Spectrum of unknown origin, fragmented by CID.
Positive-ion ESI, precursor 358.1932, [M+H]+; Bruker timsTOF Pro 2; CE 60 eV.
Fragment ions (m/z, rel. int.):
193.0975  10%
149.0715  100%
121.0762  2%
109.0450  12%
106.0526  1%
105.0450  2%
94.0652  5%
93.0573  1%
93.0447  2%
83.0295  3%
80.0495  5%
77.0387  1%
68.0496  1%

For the [M+H]+ case the neutral comes to 358.1932 - 1.0073 = 357.1859 Da.
48 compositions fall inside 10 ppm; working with C20H24FN3O2 (+1.9 ppm; RDBE 10).
Reading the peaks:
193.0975 C10H13N2O2+, loss of C10H12FN
149.0715 C8H9N2O+, loss of C12H16FNO
109.0450 C7H6F+, loss of C13H19N3O2; fluorobenzyl
80.0495 C5H6N+, loss of C15H19FN2O2
All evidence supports C20H24FN3O2 with the connectivity CC1Cc2c(C(=O)N(Cc3cccc(F)c3)C3CC3)nn(C)c2C(C)O1.
